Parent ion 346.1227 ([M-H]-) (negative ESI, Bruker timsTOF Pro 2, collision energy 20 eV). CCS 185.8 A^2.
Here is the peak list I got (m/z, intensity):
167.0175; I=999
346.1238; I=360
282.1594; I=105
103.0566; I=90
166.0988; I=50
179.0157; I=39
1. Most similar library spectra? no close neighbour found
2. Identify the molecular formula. C17H21N3O3S
3. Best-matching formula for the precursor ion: C17H20N3O3S-
4. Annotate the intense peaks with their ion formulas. 282.1594 C17H20N3O-, 167.0175 C8H7O2S-, 103.0566 C8H7-
5. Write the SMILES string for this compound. CC(C)c1nn(C)cc1C(=O)NCC1CS(=O)(=O)c2ccccc21
